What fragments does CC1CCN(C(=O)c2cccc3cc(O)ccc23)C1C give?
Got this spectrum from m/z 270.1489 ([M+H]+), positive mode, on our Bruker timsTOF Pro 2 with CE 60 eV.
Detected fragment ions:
[89.039, 6];
[114.047, 6] "C9H6+";
[115.055, 100] "C9H7+";
[127.055, 16] "C10H7+";
[142.042, 10] "C10H6O+";
[143.049, 79] "C10H7O+";
[157.066, 4] "C11H9O+"
